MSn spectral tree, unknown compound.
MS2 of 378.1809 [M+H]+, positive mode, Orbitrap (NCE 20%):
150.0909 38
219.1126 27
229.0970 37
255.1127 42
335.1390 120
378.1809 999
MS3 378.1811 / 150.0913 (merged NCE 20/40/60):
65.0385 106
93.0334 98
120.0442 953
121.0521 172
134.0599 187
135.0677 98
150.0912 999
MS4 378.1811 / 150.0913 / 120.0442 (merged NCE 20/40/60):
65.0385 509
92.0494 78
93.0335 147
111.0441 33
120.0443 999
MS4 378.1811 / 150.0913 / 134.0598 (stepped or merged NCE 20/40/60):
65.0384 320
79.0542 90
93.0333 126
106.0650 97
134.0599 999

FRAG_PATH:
C22H24N3O3+, minus C13H12N2O2 gives C9H12NO+, minus C2H6 gives C7H6NO+
C22H24N3O3+, minus C13H12N2O2 gives C9H12NO+, minus CH4 gives C8H8NO+
What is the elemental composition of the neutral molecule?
C22H23N3O3
Structure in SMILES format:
COc1ccccc1N1CCN(C(=O)c2cc(-c3ccc(C)cc3)on2)CC1
